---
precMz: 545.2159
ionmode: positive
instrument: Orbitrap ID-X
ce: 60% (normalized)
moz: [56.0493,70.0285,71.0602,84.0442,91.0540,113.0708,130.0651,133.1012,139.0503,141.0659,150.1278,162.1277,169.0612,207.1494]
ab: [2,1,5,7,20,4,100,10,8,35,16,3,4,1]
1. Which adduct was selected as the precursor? [M+H]+
2. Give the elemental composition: C26H33N4O7P
3. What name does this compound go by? BRCA1-IN-2
4. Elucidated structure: C(OP(=O)(O)O)C(NC(=O)CCc1c[nH]c2ccccc12)C(=O)NCC(=O)NCCCCc1ccccc1
